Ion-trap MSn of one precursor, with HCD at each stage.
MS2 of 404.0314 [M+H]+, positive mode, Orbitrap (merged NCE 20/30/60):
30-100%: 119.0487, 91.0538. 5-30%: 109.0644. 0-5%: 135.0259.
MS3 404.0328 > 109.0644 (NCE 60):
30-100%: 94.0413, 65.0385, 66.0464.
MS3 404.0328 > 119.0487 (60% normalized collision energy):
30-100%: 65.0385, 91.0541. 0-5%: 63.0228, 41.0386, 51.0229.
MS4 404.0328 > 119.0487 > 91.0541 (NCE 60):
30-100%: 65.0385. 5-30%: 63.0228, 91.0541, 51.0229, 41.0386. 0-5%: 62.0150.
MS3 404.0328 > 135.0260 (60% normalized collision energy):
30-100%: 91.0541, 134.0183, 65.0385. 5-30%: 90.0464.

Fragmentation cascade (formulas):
C19H19BrNO2S+ -(C12H10BrNOS)-> C7H9O+
C19H19BrNO2S+ -(C11H12BrNOS)-> C8H7O+ -(CO)-> C7H7+
Q: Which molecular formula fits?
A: C19H18BrNO2S
Q: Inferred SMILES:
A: Cc1ccccc1C(=O)Oc1ccc(Br)cc1C(=S)N1CCCC1
Q: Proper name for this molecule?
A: 4-bromo-2-(1-pyrrolidinylcarbonothioyl)phenyl 2-methylbenzoate
